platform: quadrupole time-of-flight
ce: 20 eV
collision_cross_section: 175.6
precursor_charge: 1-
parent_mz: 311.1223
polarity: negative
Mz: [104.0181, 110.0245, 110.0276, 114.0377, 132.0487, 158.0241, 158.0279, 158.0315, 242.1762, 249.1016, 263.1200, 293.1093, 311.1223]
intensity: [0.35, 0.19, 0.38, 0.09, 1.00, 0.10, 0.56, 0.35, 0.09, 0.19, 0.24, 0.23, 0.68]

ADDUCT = [M-H]-
CANDIDATE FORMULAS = C8H18F2N8OS (+1.1 ppm), C15H21FN2O2S (-3.8 ppm), C20H18F2O (-9.6 ppm); 42 CHNOPSFCl formulas within 10 ppm
FORMULA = C15H21FN2O2S
FRAGMENTS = 293.1093 C15H18FN2OS-, 263.1200 C14H16FN2O2-, 158.0279 C6H8NO2S-, 132.0487 C5H10NOS-, 104.0181 C3H6NOS-
SMILES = O=C(NCCCc1cccc(F)c1)NCC1(O)CCSC1
NAME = 1-[3-(3-fluorophenyl)propyl]-3-[(3-hydroxythiolan-3-yl)methyl]urea
